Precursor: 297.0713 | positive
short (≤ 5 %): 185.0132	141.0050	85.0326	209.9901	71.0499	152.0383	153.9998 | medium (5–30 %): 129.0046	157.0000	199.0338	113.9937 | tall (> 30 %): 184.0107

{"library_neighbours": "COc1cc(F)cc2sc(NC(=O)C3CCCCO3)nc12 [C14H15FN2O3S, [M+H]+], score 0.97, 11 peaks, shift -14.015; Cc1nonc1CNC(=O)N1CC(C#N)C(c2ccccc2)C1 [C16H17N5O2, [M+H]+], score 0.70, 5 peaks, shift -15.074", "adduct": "[M+H]+", "formula": "C13H13FN2O3S", "fragments": "209.9901 C8H3FN2O2S+; 199.0338 C8H8FN2OS+; 184.0107 C7H5FN2OS+; 141.0050 C6H4FNS+", "name": "N-(6-fluoro-4-methoxy-1,3-benzothiazol-2-yl)oxolane-2-carboxamide", "smiles": "c1(OC)cc(F)cc2sc(NC(=O)C3CCCO3)nc12", "instrument": "Bruker timsTOF Pro 2", "collision_energy": "60 eV", "ccs": "162.4"}
